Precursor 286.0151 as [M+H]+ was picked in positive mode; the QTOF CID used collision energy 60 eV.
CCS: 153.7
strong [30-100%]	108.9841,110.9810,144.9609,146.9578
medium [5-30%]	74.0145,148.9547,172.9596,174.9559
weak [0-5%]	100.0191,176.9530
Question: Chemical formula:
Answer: C11H9Cl2N3O2
Question: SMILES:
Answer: CC(NC(=O)c1c(Cl)cccc1Cl)c1ncon1
